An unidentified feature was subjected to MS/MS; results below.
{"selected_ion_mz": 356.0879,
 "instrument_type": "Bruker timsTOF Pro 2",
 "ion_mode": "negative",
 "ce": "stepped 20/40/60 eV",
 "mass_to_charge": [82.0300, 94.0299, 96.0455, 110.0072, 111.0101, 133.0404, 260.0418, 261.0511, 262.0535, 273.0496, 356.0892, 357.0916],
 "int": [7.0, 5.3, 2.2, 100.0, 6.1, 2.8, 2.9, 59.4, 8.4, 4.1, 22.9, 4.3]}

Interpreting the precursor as [M-H]- gives M = 356.0879 + 1.0073, i.e. 357.0952 Da.
Only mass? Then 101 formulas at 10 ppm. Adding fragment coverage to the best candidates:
C19H20NO2PS -0.2 ppm, 98%
C13H19F3NO5P -0.3 ppm, 98%
C18H16FN3O2S +1.3 ppm, 98%
C15H17F2N3O3S -1.9 ppm, 98%
No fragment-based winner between C18H16FN3O2S and C19H20NO2PS; C18H16FN3O2S is assigned (+1.3 ppm, RDBE 12).
Interpreting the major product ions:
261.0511 C13H10FN2OS-, loss of C5H5NO
110.0072 C5H4NS-, loss of C13H11FN2O2
94.0299 C5H4NO-, loss of C13H11FN2OS
82.0300 C4H4NO-, loss of C14H11FN2OS
Interpreted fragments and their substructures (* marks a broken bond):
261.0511 *Sc1ncccc1C(=O)NCc1ccc(F)cc1
110.0072 *Sc1ncccc1*
94.0299 *Cc1cc(C)on1
82.0300 *c1cc(C)on1
Result: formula C18H16FN3O2S, SMILES Cc1cc(CSc2ncccc2C(=O)NCc2ccc(F)cc2)no1
